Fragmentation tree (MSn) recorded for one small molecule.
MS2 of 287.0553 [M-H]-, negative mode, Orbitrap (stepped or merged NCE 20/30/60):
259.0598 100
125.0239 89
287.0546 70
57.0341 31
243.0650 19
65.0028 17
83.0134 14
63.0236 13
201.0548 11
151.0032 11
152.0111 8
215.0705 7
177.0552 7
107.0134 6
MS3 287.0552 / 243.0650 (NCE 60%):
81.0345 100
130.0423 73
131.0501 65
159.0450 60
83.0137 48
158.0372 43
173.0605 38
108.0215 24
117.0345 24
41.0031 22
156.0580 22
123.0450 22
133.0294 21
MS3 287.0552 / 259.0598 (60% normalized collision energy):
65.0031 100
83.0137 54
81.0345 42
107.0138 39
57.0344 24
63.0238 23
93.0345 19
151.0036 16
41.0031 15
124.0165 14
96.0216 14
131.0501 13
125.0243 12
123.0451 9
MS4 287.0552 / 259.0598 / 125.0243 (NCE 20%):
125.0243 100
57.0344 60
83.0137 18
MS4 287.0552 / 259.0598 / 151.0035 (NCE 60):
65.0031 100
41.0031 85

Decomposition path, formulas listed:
C15H11O6-, minus CO2 gives C14H11O4-
C15H11O6-, minus CO gives C14H11O5-, minus C8H6O2 gives C6H5O3-
C15H11O6-, minus CO gives C14H11O5-, minus C7H8O gives C7H3O4-
Formula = C15H12O6
Class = Flavonoids / Flavans
Smiles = O=C1c2c(O)cc(O)cc2OC(c2ccc(O)cc2)C1O
Name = aromadendrin
Reported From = Maclura cochinchinensis, Annona muricata and others
